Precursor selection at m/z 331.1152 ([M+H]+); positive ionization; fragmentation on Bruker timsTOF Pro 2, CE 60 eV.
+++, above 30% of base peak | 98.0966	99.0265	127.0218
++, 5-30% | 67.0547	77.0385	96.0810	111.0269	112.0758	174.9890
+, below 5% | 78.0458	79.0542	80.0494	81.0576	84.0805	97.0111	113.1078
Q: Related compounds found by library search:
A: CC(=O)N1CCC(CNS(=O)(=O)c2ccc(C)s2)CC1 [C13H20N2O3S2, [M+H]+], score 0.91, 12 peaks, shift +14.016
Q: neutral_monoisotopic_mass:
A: 330.1072
Q: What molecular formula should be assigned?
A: C14H22N2O3S2
Q: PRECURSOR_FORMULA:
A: C14H23N2O3S2+
Q: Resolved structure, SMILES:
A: CC(=O)N1CCC(CNS(=O)(=O)c2cc(C)c(C)s2)CC1
Q: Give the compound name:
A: N-[(1-acetylpiperidin-4-yl)methyl]-4,5-dimethylthiophene-2-sulfonamide
